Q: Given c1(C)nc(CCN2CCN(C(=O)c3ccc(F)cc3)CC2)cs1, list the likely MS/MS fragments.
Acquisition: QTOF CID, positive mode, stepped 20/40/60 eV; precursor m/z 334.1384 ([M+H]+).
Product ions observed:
strong (>30%): 123.0250 334.1391 95.0299 221.1092
medium (5-30%): 155.0268 166.0672 126.0381 192.0826
weak (<5%): 75.0231 157.0238 85.0108 77.0390 74.0156
